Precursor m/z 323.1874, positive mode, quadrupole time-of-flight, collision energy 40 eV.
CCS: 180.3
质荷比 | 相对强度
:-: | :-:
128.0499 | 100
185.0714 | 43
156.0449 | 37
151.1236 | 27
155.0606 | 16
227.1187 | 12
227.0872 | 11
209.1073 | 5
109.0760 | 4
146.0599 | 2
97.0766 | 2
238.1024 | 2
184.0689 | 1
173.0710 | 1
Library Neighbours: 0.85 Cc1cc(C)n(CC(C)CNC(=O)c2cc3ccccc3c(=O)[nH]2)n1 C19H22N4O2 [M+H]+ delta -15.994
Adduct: [M+H]+
Formula: C19H22N4O
Fragments: 185.0714 C11H9N2O+, 156.0449 C10H6NO+, 128.0499 C9H6N+
Smiles: c1cccc2ccc(C(=O)NCC(C)Cn3nc(C)cc3C)nc12
